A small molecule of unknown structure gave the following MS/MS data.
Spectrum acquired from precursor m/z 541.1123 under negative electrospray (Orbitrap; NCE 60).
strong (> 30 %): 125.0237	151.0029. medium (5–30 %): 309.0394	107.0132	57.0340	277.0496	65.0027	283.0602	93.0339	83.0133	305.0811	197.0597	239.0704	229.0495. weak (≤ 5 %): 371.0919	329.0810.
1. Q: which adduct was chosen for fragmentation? [M-H]-
2. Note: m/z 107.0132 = C6H3O2-
3. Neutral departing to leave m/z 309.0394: C13H12O4
4. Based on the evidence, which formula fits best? C30H22O10
5. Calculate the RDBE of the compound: 20
6. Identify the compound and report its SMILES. O=C1c2c(O)cc(O)cc2OC(c2ccc(O)cc2)C1C1C(=O)c2c(O)cc(O)cc2OC1c1ccc(O)cc1
7. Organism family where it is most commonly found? Thymelaeaceae
